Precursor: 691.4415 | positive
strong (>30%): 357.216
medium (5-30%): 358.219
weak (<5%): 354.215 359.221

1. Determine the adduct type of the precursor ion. [2M+Na]+
2. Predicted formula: C19H30N2O3
3. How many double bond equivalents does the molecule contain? 6
4. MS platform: Bruker timsTOF Pro 2
5. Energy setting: 40 eV
6. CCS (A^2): 270.4
